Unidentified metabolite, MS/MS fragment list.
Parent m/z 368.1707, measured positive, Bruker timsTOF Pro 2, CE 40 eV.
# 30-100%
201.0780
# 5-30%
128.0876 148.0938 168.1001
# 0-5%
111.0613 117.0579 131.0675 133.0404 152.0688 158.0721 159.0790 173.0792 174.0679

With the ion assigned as [M+H]+, the free molecule has mass 368.1707 - 1.0073 = 367.1634.
Mass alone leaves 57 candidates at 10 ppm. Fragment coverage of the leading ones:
C17H20F3N5O +3.9 ppm, 100%
C11H22FN7O6 +5.1 ppm, 96%
C16H22FN5O4 -5.9 ppm, 94%
Assigned: C17H20F3N5O; ppm error +3.9; rings + double bonds 9.
Product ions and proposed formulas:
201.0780 C10H9N4O+, loss of C7H12F3N
168.1001 C7H13F3N+, loss of C10H8N4O
148.0938 C7H12F2N+, loss of C10H9FN4O
131.0675 C7H9F2+, loss of C10H12FN5O
128.0876 C7H11FN+, loss of C10H10F2N4O
Candidate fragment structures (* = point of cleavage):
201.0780 *C(=O)NCc1ccnc(-n2cccn2)c1
168.1001 *N1CCC(C(F)(F)F)C1(C)C
The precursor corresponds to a C17H20F3N5O species with structure CC1(C)C(C(F)(F)F)CCN1C(=O)NCc1ccnc(-n2cccn2)c1.
